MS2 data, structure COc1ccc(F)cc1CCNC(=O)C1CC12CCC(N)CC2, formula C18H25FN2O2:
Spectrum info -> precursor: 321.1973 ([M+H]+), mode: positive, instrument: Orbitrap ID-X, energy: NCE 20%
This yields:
[79.054,0.06], [93.070,0.03], [107.085,0.18], [109.101,0.40], [110.060,0.03], [135.080,0.24], [152.107,0.16], [153.071,0.35], [170.098,0.69], [304.171,0.63], [321.197,1.00]
